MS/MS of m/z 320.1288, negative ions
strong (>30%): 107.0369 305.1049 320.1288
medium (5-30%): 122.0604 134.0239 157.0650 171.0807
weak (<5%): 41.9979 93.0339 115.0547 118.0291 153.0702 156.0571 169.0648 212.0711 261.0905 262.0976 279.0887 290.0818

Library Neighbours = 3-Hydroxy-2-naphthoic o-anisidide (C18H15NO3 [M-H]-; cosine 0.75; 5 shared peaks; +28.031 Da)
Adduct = [M-H]-
Formula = C20H19NO3
Fragments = 305.1049 C19H15NO3-; 171.0807 C12H11O-; 107.0369 C6H5NO-
Neutral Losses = CH3 (a methyl radical) to 305.1049
Groups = amide; methoxy; benzene ring; furan
Smiles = CCc1oc(-c2ccccc2)cc1C(=O)Nc1ccc(OC)cc1
Name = 2-ethyl-N-(4-methoxyphenyl)-5-phenyl-3-furamide
Instrument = Orbitrap ID-X
Collision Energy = NCE 20/30/60 merged
